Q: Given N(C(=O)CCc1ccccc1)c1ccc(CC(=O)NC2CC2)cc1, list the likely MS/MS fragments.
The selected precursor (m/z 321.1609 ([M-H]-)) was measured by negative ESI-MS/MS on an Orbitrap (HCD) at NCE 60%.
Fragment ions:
mz_array = [41.9980,58.0293,106.0656,118.0658,122.0606,132.0448,133.0528,189.1026,229.0972,237.1150,238.1225]
intensity_array = [999,691,200,58,317,238,134,849,57,192,57]
